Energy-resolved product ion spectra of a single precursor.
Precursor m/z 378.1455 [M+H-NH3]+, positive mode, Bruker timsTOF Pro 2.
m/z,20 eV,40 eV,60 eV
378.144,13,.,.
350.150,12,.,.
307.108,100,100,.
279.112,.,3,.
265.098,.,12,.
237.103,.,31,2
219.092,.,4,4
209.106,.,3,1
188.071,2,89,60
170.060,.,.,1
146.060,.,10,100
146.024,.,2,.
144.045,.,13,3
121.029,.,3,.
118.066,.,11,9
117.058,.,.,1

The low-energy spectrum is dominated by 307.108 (C18H15N2O3+), the high-energy spectrum by 146.060 (C9H8NO+).
Question: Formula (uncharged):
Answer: C21H22N4O4
Question: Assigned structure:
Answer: CC(=O)N1CCc2cc(C(=O)Nc3cccc(C(=O)N(C)CC(N)=O)c3)ccc21
